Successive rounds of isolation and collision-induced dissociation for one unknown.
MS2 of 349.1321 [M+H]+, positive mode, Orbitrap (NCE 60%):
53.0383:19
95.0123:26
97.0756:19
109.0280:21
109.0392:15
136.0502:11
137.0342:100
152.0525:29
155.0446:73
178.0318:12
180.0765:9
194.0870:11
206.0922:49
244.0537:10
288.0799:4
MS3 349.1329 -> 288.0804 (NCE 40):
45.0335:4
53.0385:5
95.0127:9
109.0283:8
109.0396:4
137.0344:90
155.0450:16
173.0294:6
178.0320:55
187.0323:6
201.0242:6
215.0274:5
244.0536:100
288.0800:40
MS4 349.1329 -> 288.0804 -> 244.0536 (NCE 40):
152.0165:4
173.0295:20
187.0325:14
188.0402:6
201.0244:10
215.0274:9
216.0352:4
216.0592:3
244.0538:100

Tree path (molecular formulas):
C16H21N4O3S+ -(C2H7NO)-> C14H14N3O2S+
formula	C16H20N4O3S
smiles	Cn1nc(C(=O)N2CCN(CC(O)c3cccs3)CC2)ccc1=O
